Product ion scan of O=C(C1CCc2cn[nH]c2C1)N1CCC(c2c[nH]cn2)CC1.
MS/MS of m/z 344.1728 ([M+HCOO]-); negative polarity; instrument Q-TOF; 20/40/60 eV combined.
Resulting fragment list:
150.1032 100
298.1664 85
121.0786 42
298.1748 22
164.0847 18
122.0705 2
CCS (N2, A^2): 180.2
